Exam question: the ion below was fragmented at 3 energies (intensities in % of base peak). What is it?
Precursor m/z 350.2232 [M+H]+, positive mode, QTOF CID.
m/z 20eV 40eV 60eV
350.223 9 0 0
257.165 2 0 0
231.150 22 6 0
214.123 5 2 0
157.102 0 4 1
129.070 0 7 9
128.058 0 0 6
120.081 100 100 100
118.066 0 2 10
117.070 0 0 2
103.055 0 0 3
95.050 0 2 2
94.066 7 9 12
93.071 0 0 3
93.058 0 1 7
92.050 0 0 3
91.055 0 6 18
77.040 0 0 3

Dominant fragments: 231.150 C14H19N2O+; 120.081 C8H10N+; 118.066 C8H8N+; 94.066 C6H8N+; 91.055 C7H7+
Molecular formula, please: C22H27N3O
Structure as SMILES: CC(Cc1ccncc1)NC(=O)N1CC(c2ccccc2)C2(CCC2)C1
